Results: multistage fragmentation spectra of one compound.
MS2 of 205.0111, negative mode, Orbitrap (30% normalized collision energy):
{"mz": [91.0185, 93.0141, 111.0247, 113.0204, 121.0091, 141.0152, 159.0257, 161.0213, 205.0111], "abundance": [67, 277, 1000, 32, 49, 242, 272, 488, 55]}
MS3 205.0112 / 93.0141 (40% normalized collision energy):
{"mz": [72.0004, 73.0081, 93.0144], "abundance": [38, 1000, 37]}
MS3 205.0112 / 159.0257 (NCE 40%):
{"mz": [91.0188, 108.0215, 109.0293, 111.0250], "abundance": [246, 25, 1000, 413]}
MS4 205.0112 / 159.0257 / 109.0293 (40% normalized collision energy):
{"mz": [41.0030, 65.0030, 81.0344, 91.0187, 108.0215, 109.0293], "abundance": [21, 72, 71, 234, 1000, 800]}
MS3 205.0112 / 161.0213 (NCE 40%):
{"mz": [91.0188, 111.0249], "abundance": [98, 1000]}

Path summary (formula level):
C8H4F3O3-, minus C2H2F2O3 gives C6H2F-
C8H4F3O3-, minus CO2 gives C7H4F3O-
{"adduct": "[M-H]-", "formula": "C8H5F3O3", "name": "4-(difluoromethoxy)-3-fluorobenzoic acid", "smiles": "O=C(O)c1ccc(OC(F)F)c(F)c1"}
